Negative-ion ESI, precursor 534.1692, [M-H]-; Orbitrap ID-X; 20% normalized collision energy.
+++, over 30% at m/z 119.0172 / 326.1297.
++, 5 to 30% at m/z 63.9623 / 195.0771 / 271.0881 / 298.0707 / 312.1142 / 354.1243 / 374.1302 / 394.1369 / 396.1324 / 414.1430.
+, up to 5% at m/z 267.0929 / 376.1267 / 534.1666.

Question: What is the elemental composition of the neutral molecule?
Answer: C23H29F4N3O5S
Question: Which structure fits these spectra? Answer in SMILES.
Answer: CCC(NC(=O)C(CS(=O)(=O)CC1CC1)NC(c1ccc(F)cc1)C(F)(F)F)C(=O)C(=O)NC1CC1
